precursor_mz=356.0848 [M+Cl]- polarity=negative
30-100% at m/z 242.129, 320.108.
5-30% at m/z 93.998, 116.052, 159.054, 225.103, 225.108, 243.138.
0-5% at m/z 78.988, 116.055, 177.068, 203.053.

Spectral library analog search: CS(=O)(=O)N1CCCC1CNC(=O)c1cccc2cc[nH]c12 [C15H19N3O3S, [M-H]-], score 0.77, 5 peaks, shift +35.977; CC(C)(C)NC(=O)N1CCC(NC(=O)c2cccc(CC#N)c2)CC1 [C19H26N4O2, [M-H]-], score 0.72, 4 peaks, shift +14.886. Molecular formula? C15H19N3O3S. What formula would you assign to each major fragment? 320.108 C15H18N3O3S-, 243.138 C14H17N3O-, 242.129 C14H16N3O-, 225.103 C14H13N2O-, 116.055 C5H10NS-, 116.052 C8H6N-, 93.998 CH4NO2S-, 78.988 CH3O2S-. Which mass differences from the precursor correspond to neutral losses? ClH (hydrogen chloride) to 320.108. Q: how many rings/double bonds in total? 8. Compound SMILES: CS(=O)(=O)N1CCCC(NC(=O)c2cc3ccccc3[nH]2)C1. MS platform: Bruker timsTOF Pro 2. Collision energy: 40 eV. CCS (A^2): 181.2.
